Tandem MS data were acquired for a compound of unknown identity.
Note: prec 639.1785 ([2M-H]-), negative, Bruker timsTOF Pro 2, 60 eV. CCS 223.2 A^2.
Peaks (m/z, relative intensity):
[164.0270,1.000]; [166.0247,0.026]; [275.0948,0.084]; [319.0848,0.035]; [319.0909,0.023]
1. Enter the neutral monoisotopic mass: 320.0928
2. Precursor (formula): C32H33Cl2N4O6-
3. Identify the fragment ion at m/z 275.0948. C15H16ClN2O-
4. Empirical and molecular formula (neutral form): C16H17ClN2O3
5. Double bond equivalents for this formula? 9
6. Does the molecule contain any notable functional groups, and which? carboxylic acid; amide; benzene ring; indole; piperidine; aryl chloride
7. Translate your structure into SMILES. Cn1c(C(=O)N2CCCC(C(=O)O)C2)c(Cl)c2ccccc21
